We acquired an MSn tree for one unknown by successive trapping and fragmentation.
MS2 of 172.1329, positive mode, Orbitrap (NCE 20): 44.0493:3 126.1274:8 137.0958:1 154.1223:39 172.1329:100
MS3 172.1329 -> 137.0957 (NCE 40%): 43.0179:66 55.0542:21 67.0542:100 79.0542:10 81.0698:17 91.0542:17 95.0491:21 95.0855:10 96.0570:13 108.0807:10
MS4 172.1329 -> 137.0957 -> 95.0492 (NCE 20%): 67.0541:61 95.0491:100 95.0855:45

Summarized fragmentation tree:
C9H18NO2+ -(H5NO)-> C9H13O+ -(C3H6)-> C6H7O+
Precursor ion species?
[M+H]+
Molecular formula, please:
C9H17NO2
Structure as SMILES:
CC(C)(C(=O)O)C1CCCNC1
Compound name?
2-methyl-2-(piperidin-3-yl)propanoic acid
